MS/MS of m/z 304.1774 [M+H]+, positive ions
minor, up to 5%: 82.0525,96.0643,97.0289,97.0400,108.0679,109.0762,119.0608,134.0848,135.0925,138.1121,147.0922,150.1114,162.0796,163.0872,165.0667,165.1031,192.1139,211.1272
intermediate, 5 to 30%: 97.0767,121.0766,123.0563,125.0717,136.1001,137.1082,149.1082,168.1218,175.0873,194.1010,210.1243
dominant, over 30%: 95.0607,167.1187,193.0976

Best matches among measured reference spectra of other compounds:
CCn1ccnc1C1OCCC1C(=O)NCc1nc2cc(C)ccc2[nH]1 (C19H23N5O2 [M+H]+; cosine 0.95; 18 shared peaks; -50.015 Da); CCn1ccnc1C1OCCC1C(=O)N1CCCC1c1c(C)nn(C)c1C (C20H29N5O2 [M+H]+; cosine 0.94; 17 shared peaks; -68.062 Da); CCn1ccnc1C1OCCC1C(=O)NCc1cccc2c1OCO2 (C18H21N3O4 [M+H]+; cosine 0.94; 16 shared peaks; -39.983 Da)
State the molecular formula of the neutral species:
C15H21N5O2
Compound:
(2R,3R)-2-(1-ethyl-1H-imidazol-2-yl)-N-[1-(1H-pyrazol-4-yl)ethyl]oxolane-3-carboxamide
What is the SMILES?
CCn1ccnc1C1OCCC1C(=O)NC(C)c1cn[nH]c1
Which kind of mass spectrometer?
Bruker timsTOF Pro 2
Collision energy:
40 eV
Collision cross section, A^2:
175.1
